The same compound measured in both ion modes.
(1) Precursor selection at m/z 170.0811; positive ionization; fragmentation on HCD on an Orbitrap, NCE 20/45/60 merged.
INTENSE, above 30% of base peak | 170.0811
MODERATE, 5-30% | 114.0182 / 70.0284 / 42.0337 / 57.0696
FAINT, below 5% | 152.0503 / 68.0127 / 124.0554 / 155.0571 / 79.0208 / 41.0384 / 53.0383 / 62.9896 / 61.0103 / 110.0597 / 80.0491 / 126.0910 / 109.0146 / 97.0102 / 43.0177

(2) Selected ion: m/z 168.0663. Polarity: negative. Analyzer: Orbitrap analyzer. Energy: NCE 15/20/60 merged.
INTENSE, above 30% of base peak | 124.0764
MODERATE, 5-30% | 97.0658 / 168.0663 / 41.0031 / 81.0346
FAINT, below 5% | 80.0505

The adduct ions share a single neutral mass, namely 169.0738 from 170.0811 as [M+H]+; 169.0736 from 168.0663 as [M-H]-.
{"formula": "C8H11NO3", "fragments": "from the [M-H]- precursor, 124.0764 C7H10NO-", "smiles": "CC(C)(C)c1ocnc1C(=O)O"}
